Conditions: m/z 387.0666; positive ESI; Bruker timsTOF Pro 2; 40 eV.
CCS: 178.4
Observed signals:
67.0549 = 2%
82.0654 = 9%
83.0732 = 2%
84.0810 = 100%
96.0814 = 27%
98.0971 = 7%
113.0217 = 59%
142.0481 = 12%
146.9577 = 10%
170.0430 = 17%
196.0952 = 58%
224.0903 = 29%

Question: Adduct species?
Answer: [M+H]+
Question: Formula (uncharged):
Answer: C13H17F3N2O4S2
Question: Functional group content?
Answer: amide; sulfonamide; piperidine; thiophene; trifluoromethyl
Question: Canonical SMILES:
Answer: O=C(COCC(F)(F)F)N1CCC(NS(=O)(=O)c2cccs2)CC1
